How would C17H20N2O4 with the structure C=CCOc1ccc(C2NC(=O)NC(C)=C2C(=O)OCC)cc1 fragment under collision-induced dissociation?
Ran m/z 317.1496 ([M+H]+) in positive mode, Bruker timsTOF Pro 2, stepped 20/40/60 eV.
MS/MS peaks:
strong (>30%): 159.0687 [C10H9NO+] 187.0735 200.1079 [C13H14NO+] 228.1025 [C14H14NO2+] 274.1440 [C16H20NO3+]
medium (5-30%): 130.0665 [C9H8N+] 131.0758 162.0924 [C10H12NO+] 229.0980 [C13H13N2O2+] 271.1087 [C15H15N2O3+] 300.1239 [C17H18NO4+] 317.1504 [C17H21N2O4+]
Ion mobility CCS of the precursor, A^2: 181.9
